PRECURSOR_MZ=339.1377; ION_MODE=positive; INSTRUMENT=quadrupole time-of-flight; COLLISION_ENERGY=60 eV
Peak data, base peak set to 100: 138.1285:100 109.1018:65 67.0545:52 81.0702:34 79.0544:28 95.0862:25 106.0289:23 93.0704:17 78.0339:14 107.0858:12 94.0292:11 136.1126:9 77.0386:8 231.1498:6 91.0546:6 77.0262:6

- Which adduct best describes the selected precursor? [M+H]+
- what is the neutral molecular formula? C16H22N2O4S
- What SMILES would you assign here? COC(=O)c1ccc(S(=O)(=O)N2CCC3(CCCCC3)C2)cn1
- Exam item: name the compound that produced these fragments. methyl 5-{2-azaspiro[4.5]decane-2-sulfonyl}pyridine-2-carboxylate
